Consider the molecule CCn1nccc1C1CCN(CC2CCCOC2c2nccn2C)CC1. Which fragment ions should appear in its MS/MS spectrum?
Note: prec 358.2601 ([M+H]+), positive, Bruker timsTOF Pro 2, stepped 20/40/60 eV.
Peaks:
strong (above 30% of base peak): 179.1185 [C10H15N2O+], 192.1500 [C11H18N3+], 358.2613 [C20H32N5O+]
medium (5-30%): 111.0556 [C5H7N2O+], 121.0762 [C7H9N2+], 149.1074 [C9H13N2+], 151.1235 [C9H15N2+]
weak (below 5%): 70.0653 [C4H8N+], 83.0606 [C4H7N2+], 94.0648 [C6H8N+], 95.0612 [C5H7N2+], 97.0649 [C6H9O+], 109.0763 [C6H9N2+], 135.0917 [C8H11N2+], 151.0868 [C8H11N2O+]
CCS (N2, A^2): 190.5
